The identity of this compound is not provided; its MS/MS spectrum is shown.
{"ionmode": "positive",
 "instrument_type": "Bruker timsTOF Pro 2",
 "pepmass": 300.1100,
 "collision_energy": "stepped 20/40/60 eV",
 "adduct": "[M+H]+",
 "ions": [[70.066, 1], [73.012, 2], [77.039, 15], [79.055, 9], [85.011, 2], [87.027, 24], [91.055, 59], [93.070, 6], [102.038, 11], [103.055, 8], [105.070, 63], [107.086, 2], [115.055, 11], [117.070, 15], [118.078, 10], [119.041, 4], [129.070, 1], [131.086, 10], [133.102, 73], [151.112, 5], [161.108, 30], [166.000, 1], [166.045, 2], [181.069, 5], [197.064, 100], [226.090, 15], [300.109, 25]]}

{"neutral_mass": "299.1014", "precursor_ion": "C14H22NO2S2+", "fragments": "226.090 C11H16NO2S+; 197.064 C10H13O2S+; 133.102 C10H13+; 117.070 C9H9+; 87.027 C4H7S+", "diagnostic_ions": "77.039 = phenyl", "formula": "C14H21NO2S2", "rdbe": "5", "groups": "sulfonamide; thioether; benzene ring", "smiles": "CC(C)(C)c1ccc(S(=O)(=O)NCC2CSC2)cc1"}
